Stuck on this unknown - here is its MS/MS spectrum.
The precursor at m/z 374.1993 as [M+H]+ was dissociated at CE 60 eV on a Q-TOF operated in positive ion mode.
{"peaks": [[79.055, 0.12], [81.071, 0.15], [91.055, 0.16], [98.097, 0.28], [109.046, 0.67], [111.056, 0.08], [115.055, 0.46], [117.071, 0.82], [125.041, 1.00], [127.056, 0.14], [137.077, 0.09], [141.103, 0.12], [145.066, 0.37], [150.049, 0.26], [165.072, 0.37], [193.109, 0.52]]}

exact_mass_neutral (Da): 373.1914
Which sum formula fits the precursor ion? C19H25FN5O2+
Main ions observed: 165.072 C10H10FO+, 141.103 C7H13N2O+, 137.077 C9H10F+, 127.056 C7H8FO+, 125.041 C7H6FO+, 109.046 C7H6F+, 98.097 C6H12N+, 81.071 C6H9+
What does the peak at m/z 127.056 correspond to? C7H8FO+
Lost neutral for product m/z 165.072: C9H15N5O
Key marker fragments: 109.046 = fluorobenzyl
Which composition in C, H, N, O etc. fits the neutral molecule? C19H24FN5O2
In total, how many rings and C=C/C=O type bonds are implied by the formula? 10
Moieties: urea, benzene ring, piperidine, aryl fluoride
Structure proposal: O=C(NC1CCCOc2c(F)cccc21)N1CCCC(Cn2ccnn2)C1
What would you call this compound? N-(9-fluoro-2,3,4,5-tetrahydro-1-benzoxepin-5-yl)-3-[(1H-1,2,3-triazol-1-yl)methyl]piperidine-1-carboxamide
